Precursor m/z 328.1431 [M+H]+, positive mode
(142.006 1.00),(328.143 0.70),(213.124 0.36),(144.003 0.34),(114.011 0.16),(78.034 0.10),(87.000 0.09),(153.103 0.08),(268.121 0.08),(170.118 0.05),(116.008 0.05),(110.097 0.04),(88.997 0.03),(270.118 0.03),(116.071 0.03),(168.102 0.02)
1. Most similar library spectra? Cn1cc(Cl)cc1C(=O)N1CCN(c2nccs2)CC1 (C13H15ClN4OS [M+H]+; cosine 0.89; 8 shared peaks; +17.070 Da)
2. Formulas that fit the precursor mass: C15H22ClN3O3 (+2.6 ppm), C13H19ClFN7 (-5.0 ppm), C15H22ClF4N (-5.7 ppm), C13H26FNO3S2 (+6.1 ppm); 42 CHNOPSFCl formulas within 10 ppm
3. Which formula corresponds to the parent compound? C15H22ClN3O3
4. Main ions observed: 268.121 C13H19ClN3O+; 213.124 C10H17N2O3+; 170.118 C9H16NO2+; 153.103 C8H13N2O+; 142.006 C6H5ClNO+; 114.011 C5H5ClN+; 110.097 C7H12N+; 78.034 C5H4N+
5. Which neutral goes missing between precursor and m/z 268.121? C2H4O2
6. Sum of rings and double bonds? 6
7. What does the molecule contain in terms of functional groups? ester; amide; methoxy; tertiary amine; piperidine; aryl chloride
8. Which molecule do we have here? methyl 2-(3-{[(4-chloro-1-methyl-1H-pyrrol-2-yl)formamido]methyl}piperidin-1-yl)acetate
9. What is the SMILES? COC(=O)CN1CCCC(CNC(=O)c2cc(Cl)cn2C)C1
10. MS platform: Bruker timsTOF Pro 2
11. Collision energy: stepped 20/40/60 eV
12. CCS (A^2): 176.1
